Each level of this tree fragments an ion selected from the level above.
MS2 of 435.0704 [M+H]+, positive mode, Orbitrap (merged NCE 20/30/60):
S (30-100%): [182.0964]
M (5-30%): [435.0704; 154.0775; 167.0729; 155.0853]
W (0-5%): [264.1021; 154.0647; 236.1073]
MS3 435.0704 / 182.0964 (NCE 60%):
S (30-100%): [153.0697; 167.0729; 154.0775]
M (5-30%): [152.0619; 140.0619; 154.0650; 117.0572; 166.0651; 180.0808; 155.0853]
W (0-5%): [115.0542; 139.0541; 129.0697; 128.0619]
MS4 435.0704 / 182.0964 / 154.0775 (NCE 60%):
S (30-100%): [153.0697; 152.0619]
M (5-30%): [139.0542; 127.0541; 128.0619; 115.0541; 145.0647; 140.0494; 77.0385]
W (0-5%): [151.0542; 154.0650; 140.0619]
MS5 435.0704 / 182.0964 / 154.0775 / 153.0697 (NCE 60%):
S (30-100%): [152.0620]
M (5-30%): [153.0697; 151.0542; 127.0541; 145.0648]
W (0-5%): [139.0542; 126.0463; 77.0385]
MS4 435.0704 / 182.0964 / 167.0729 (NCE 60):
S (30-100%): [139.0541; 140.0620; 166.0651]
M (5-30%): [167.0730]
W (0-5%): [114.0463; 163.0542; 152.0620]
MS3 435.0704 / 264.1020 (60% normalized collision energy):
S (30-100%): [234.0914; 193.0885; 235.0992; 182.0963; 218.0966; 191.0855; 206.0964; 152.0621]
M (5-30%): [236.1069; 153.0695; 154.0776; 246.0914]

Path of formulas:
C23H20BrN2O2+, minus C10H8BrNO2 gives C13H12N+, minus CH2N gives C12H10+, minus H gives C12H9+
C23H20BrN2O2+, minus C10H8BrNO2 gives C13H12N+, minus CH3 gives C12H9N+
C23H20BrN2O2+, minus C6H6BrN gives C17H14NO2+
{"formula": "C23H19BrN2O2", "smiles": "O=C(Nc1ccccc1Br)C1CC(=O)N(c2ccc3c4c(cccc24)CC3)C1"}
